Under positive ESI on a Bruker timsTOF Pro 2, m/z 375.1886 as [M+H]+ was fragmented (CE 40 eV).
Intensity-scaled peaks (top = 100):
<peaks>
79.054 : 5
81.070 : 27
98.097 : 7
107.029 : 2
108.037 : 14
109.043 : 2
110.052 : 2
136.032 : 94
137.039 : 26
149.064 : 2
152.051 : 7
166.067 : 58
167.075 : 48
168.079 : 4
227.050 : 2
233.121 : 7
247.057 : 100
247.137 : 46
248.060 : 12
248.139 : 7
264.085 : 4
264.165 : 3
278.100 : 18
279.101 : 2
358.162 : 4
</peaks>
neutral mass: 374.1806
formula: C21H24F2N2O2
name: N-(4-aminocyclohexyl)-4-fluoro-3-[(4-fluorophenoxy)methyl]-N-methylbenzamide
smiles: c1cc(F)c(COc2ccc(F)cc2)cc1C(=O)N(C)C1CCC(N)CC1
